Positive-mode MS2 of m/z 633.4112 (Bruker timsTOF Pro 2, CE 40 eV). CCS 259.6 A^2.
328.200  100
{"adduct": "[2M+Na]+", "formula": "C17H27N3O2", "fragments": "328.200 C17H27N3NaO2+"}
